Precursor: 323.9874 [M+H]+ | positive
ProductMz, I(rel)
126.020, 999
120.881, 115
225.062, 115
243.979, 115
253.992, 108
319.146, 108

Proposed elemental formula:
C13H10BrNO4
Groups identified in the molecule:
carboxylic acid, amide, benzene ring, furan, aryl bromide
Give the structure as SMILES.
Cc1ccc(NC(=O)c2coc(Br)c2)cc1C(=O)O
Proper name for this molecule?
5-(5-bromofuran-3-amido)-2-methylbenzoic acid
Instrument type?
Bruker timsTOF Pro 2
Which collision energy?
60 eV
Collision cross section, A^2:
175.7
